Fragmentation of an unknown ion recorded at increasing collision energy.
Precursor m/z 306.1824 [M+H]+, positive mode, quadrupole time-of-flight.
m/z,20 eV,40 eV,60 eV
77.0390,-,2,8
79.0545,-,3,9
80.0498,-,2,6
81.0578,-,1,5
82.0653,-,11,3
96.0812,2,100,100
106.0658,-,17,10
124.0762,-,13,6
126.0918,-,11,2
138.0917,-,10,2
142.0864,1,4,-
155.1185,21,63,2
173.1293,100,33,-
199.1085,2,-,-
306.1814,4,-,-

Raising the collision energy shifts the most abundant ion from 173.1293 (C8H17N2O2+) to 96.0812 (C6H10N+).
FRAGMENTS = 173.1293 C8H17N2O2+; 155.1185 C8H15N2O+; 126.0918 C7H12NO+; 124.0762 C7H10NO+; 106.0658 C7H8N+; 96.0812 C6H10N+; 82.0653 C5H8N+
FORMULA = C16H23N3O3
NAME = 2-[1-(3-cyclopropyl-1H-pyrrole-2-carbonyl)-3-hydroxypiperidin-3-yl]-N-methylacetamide
SMILES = CNC(=O)CC1(O)CCCN(C(=O)c2[nH]ccc2C2CC2)C1
